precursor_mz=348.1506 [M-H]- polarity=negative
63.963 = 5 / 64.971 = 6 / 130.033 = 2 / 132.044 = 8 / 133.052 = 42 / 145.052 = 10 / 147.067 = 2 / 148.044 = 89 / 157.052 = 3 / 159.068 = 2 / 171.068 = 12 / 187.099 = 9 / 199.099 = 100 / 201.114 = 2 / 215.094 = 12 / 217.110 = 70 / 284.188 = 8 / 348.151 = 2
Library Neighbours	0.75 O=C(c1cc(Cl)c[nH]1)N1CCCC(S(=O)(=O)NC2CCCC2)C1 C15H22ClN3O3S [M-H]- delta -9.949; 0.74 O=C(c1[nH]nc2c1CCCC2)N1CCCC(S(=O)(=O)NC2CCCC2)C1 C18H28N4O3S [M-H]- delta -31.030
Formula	C16H23N5O2S
Fragments	199.099 C11H11N4-, 171.068 C9H7N4-, 148.044 C5H10NO2S-, 145.052 C7H5N4-, 133.052 C6H5N4-
Name	N-cyclopentyl-1-{3H-imidazo[4,5-c]pyridin-4-yl}piperidine-3-sulfonamide
Smiles	O=S(=O)(NC1CCCC1)C1CCCN(c2nccc3nc[nH]c23)C1
Instrument	Bruker timsTOF Pro 2
Collision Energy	40 eV
Ccs	177.5
